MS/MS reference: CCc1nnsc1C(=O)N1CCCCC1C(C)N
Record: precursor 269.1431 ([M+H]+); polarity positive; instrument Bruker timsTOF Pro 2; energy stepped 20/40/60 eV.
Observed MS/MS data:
68.048:10[C4H6N+] 82.064:6[C5H8N+] 84.080:13[C5H10N+] 93.070:9[C7H9+] 95.087:13 112.112:100[C7H14N+] 113.002:7 127.122:9[C7H15N2+] 207.148:15 224.114:13 241.140:22 269.138:6
Ion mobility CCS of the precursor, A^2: 165.9
